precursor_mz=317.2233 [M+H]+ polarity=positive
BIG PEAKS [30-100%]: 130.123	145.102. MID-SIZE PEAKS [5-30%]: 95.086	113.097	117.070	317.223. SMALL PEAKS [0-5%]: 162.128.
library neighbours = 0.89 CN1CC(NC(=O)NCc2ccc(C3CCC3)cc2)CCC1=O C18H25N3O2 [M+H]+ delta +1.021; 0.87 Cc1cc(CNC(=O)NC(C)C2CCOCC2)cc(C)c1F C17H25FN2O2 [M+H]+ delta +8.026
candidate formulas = C17H33O3P (-2.2 ppm), C19H28N2O2 (+3.0 ppm), C16H29F5 (-9.2 ppm); 13 CHNOPSFCl formulas within 10 ppm
formula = C19H28N2O2
precursor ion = C19H29N2O2+
smiles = C(=O)(NCc1ccc(C2CCC2)cc1)NCC1CCOC(C)C1
instrument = Bruker timsTOF Pro 2
collision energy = 20 eV
ccs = 181.9
